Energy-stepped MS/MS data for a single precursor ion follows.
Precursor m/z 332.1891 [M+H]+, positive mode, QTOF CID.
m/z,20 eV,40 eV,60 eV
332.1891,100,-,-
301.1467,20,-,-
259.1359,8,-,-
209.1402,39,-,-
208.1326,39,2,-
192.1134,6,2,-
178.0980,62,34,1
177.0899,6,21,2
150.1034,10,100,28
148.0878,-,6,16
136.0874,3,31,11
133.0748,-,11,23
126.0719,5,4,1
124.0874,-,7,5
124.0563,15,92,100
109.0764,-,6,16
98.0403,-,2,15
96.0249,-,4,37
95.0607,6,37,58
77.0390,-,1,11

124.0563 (C7H7FN+) becomes the base peak at high energy, while 332.1891 (C17H23FN5O+) holds that role at low energy.
1. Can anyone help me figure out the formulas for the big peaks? 301.1467 C16H18FN4O+; 209.1402 C10H17N4O+; 208.1326 C10H16N4O+; 178.0980 C9H12N3O+; 177.0899 C9H11N3O+; 136.0874 C7H10N3+; 133.0748 C8H9N2+; 124.0563 C7H7FN+
2. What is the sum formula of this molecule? C17H22FN5O
3. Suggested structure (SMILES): CC(NC1CCC(=O)N(C)C1c1ccnn1C)c1cncc(F)c1
